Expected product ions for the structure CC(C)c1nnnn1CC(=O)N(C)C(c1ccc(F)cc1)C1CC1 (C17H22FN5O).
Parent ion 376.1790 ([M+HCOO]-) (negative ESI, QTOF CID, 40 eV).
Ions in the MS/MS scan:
95.030 [1.00]  111.067 [0.08]  150.072 [0.02]  160.056 [0.05]  160.060 [0.03]  176.088 [0.08]  178.103 [0.10]
Collision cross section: 199.2
